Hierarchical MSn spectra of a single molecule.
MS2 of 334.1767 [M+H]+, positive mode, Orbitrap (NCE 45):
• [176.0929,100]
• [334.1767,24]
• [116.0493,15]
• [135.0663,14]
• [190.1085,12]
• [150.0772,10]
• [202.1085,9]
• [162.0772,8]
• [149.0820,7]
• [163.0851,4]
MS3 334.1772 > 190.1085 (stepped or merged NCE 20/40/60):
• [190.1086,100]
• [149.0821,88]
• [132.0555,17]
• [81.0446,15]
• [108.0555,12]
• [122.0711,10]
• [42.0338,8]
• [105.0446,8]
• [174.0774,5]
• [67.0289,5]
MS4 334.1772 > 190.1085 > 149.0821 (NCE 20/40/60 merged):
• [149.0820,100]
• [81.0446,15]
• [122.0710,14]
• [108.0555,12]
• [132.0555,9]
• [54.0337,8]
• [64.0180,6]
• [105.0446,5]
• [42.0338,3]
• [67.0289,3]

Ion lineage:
C18H20N7+ -(C9H8N2)-> C9H12N5+ -(C2H3N)-> C7H9N4+
Formula	C18H19N7
Smiles	N1(c2ncnc3ncn(C)c23)CCN(Cc2ccc(C#N)cc2)CC1
